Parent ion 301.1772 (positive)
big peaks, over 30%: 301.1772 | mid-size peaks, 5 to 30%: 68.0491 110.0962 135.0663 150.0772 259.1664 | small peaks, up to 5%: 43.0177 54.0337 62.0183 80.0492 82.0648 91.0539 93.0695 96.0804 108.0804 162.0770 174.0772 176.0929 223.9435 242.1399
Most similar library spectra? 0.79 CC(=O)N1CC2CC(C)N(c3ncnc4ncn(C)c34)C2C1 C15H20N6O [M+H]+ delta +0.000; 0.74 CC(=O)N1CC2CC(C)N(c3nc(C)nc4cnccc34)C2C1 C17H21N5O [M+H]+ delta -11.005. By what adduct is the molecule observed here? [M+H]+. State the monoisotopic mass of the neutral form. 300.1699. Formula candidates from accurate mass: C15H20N6O (+0.2 ppm), C12H21FN6O2 (-3.6 ppm), C14H24F4O2 (-4.4 ppm); 10 CHNOPSFCl formulas within 5 ppm. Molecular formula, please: C15H20N6O. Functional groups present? amide; pyrrolidine. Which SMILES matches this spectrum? CC(=O)N1CC2CC(C)N(c3ccc4nnc(C)n4n3)C2C1. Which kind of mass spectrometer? Orbitrap ID-X, MSn scans merged into one pseudo-MS2. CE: merged NCE 15/20/40/60.
